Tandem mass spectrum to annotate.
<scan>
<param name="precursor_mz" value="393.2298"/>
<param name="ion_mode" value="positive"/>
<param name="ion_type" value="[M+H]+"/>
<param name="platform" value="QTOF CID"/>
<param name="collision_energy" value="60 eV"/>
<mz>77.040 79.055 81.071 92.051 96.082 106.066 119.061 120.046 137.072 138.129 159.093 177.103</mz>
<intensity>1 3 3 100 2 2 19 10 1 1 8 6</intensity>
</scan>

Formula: C23H28N4O2
Smiles: Cc1cccc(C(=O)N2CC3(CCCC3)N(C(=O)c3cccc(C)n3)CC2C)n1
